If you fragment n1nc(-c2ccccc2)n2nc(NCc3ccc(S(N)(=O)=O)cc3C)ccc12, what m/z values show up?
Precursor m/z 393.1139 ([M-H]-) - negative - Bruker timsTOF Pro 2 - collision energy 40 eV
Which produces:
195.0677(100.0)[C11H7N4-] 210.0788(55.0)[C11H8N5-] 167.0615(15.0) 183.0673(12.3) 182.0286(11.6)[C8H8NO2S-] 133.0775(10.9) 168.0579(9.5) 170.0275(5.0)[C7H8NO2S-] 197.0388(5.0)[C8H9N2O2S-] 116.0503(4.2)[C8H6N-] 106.0662(2.8) 140.0495(2.1)
